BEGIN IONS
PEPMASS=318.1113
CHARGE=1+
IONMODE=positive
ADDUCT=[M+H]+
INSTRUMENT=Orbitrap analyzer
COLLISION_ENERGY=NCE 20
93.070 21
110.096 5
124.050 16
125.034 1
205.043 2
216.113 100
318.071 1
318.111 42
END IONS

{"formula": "C15H16ClN5O", "fragments": "216.113 C12H14N3O+; 124.050 C5H6N3O+; 110.096 C7H12N+; 93.070 C7H9+", "smiles": "O=C(c1cnccn1)N1C2CCC1CC(n1cc(Cl)cn1)C2"}
